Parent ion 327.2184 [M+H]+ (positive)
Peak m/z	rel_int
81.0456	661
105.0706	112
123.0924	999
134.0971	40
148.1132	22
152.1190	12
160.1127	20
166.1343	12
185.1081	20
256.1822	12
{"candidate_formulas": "C19H26N4O (+1.4 ppm), C15H31FO6 (+2.0 ppm), C16H30N4OS (-8.9 ppm); 21 CHNOPSFCl formulas within 10 ppm", "formula": "C19H26N4O", "fragments": "134.0971 C9H12N+; 123.0924 C7H11N2+; 105.0706 C8H9+; 81.0456 C4H5N2+", "smiles": "CC(C)n1ccc(CN2CCCNC(=O)C2Cc2ccccc2)n1", "instrument": "Bruker timsTOF Pro 2", "collision_energy": "40 eV", "ccs": "176.2"}
